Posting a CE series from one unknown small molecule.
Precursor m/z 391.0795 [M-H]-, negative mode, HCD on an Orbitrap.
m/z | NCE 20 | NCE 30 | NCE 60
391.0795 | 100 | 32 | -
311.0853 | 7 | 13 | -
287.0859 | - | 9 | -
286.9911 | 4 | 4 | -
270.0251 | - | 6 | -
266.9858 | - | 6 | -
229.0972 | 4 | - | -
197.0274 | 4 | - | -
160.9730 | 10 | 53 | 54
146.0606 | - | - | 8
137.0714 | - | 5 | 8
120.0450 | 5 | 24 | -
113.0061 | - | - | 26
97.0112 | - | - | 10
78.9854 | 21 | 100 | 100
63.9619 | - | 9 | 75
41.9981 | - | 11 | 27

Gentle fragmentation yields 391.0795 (C18H19N2O4S2-) as the main ion, while stronger fragmentation makes 78.9854 (CH3O2S-) the main ion.
FRAGMENTS: 311.0853 C17H15N2O2S-, 160.9730 C5H5O2S2-, 120.0450 C7H6NO-, 113.0061 C5H5OS-, 78.9854 CH3O2S-, 63.9619 O2S-, 41.9981 CNO-
FORMULA: C18H20N2O4S2
SMILES: CS(=O)(=O)c1csc(C(=O)N2CCC(NC(=O)c3ccccc3)CC2)c1
